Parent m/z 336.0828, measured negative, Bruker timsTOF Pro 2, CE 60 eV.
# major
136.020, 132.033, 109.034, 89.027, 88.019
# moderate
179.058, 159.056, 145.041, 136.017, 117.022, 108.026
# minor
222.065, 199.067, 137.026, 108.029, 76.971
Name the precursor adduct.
[M-H]-
Calculate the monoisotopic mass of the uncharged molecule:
337.0896
Which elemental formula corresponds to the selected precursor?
C15H15FN3O3S-
Peak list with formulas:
199.067 C12H8FN2-, 159.056 C9H7N2O-, 136.020 C7H3FNO-, 132.033 C7H4N2O-, 117.022 C7H3NO-, 108.026 C6H3FN-, 89.027 C6H3N-, 88.019 C6H2N-
Anyone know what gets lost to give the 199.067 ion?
C3H7NO3S
MolecularFormula:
C15H16FN3O3S
How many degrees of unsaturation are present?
9
Annotated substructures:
amide; aniline nitrogen; sulfonamide; benzene ring; pyridine; aryl fluoride
Best-matching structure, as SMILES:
CN(Cc1ccncc1)C(=O)c1ccc(F)c(NS(C)(=O)=O)c1
Assigned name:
4-fluoro-3-methanesulfonamido-N-methyl-N-[(pyridin-4-yl)methyl]benzamide
